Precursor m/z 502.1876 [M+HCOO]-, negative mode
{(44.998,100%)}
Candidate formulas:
C21H27N7O3S (-0.5 ppm), C23H28ClN5O3 (+2.9 ppm), C22H28N5O4P (+3.3 ppm); 91 CHNOPSFCl formulas within 5 ppm
Best-fit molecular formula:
C21H27N7O3S
Formula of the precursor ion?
C22H28N7O5S-
Report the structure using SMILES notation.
CC(C)n1nnc2cc(S(=O)(=O)N(C)CC(=O)N3CCN(c4ccccn4)CC3)ccc21
Instrument:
Orbitrap ID-X
Energy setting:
NCE 15
